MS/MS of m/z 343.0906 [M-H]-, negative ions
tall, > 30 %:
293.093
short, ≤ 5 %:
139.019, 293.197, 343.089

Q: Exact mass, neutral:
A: 344.0972
Q: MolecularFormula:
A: C18H14F2N2O3
Q: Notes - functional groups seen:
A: amide, benzene ring
Q: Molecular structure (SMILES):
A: Cc1ncc(-c2ccc(NC(=O)c3ccccc3OC(F)F)cc2)o1
Q: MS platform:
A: Bruker timsTOF Pro 2
Q: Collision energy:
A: 20 eV
Q: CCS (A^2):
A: 182.4
